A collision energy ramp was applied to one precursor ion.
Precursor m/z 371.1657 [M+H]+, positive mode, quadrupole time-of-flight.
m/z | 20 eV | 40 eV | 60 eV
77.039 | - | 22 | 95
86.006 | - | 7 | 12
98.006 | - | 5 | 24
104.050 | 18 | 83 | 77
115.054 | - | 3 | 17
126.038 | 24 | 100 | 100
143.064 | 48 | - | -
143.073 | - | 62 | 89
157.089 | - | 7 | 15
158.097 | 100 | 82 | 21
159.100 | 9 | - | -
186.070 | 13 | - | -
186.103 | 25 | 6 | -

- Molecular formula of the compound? C18H22N6OS
- Structure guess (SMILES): CCC(NC(=O)NC(C)(C)c1cn(-c2ccccc2)nn1)c1nccs1
